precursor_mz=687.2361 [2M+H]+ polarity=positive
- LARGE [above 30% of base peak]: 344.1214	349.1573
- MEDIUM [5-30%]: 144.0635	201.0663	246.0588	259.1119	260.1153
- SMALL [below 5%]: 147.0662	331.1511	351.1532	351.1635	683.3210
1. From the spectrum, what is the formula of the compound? C15H16F3N3O3
2. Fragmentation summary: 344.1214 C15H17F3N3O3+; 201.0663 C11H9N2O2+; 144.0635 C4H9F3NO+
3. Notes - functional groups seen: alcohol, urea, benzene ring, pyridine, trifluoromethyl
4. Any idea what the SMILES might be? CN(CC(O)C(F)(F)F)C(=O)NCc1cc(=O)[nH]c2ccccc12
5. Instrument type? Bruker timsTOF Pro 2
6. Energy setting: stepped 20/40/60 eV
7. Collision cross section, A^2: 242.2
